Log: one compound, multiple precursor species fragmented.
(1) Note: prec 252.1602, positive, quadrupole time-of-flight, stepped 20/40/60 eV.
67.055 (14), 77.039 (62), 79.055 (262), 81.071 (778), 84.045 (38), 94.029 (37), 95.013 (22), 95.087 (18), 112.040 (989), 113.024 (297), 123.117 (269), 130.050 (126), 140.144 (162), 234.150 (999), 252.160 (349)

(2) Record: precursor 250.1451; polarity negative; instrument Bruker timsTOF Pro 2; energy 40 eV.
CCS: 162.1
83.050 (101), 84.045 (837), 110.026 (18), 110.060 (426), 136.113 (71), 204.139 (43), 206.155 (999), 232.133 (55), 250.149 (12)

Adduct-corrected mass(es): 251.1529 from 252.1602 as [M+H]+, 251.1524 from 250.1451 as [M-H]-.
{"formula": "C14H21NO3", "fragments": "from the [M-H]- precursor, 206.155 C13H20NO-, 136.113 C9H14N-, 110.060 C6H8NO-, 84.045 C4H6NO-, 83.050 C5H7O-", "smiles": "O=C(O)C1CC1C(=O)NC1CCCC(C2CC2)C1"}
